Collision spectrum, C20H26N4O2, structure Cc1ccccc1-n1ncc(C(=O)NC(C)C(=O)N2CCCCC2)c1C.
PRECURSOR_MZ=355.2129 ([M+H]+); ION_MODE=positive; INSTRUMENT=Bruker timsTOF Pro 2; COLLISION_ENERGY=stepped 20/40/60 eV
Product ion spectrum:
m/e	86.0969	91.0547	130.0664	132.0818	144.0819	156.0706	171.0924	172.0770	173.1085	184.0654	199.0879	242.1298	270.1240	355.2130
norm. int.	0.23	0.05	0.03	0.16	0.05	0.05	0.04	0.02	0.05	0.03	1.00	0.74	0.21	0.39
label	C5H12N+	C7H7+	-	-	-	C10H8N2+	C11H11N2+	-	C11H13N2+	C11H8N2O+	C12H11N2O+	C14H16N3O+	C15H16N3O2+	C20H27N4O2+
